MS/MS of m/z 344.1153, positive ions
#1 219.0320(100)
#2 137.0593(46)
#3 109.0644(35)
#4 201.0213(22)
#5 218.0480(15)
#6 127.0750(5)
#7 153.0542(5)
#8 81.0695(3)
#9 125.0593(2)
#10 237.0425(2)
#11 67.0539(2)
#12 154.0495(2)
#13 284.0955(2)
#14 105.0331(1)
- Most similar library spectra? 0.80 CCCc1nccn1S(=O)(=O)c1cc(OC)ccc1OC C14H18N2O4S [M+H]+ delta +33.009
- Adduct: [M+H]+
- Mass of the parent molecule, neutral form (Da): 343.1090
- Which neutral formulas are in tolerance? C15H22Cl2F3N (-0.3 ppm), C8H16ClF2N9O2 (-1.0 ppm), C15H21NO6S (-2.7 ppm), C11H14F5N5O2 (+3.7 ppm); 35 CHNOPSFCl formulas within 5 ppm
- Suggest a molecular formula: C15H21NO6S
- To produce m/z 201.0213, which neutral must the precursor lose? C7H13NO2
- Compound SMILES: COc1ccc(OC)c(S(=O)(=O)NC2(CC(=O)O)CCCC2)c1
- MS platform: Orbitrap ID-X
- Collision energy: 20% (normalized)
